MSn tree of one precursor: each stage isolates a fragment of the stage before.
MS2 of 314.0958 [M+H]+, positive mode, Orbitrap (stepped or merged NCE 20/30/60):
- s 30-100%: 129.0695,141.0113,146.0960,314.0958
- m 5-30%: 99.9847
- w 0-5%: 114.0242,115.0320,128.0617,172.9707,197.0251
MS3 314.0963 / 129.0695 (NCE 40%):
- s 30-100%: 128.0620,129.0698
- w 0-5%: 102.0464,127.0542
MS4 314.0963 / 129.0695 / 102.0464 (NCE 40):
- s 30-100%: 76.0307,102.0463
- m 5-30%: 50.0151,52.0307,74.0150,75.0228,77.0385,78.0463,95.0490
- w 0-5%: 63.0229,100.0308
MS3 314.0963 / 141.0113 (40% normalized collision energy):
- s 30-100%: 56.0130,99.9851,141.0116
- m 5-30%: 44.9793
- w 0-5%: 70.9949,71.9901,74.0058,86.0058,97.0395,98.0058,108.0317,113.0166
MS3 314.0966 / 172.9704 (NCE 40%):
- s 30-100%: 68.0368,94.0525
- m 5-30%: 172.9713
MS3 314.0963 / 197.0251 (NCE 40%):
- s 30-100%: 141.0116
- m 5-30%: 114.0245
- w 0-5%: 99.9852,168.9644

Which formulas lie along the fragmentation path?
C16H16N3O2S+, minus C6H7N3O2S gives C10H9+, minus C2H3 gives C8H6+
C16H16N3O2S+, minus C11H11NO gives C5H5N2OS+
C16H16N3O2S+, minus C9H9 gives C7H7N3O2S+
- Molecular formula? C16H15N3O2S
- Best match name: (5S,7aS)-2-(3-methyl-1,2-thiazol-5-yl)-5-phenyl-hexahydro-1H-pyrrolo[1,2-c]imidazole-1,3-dione
- Can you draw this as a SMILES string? Cc1cc(N2C(=O)C3CCC(c4ccccc4)N3C2=O)sn1
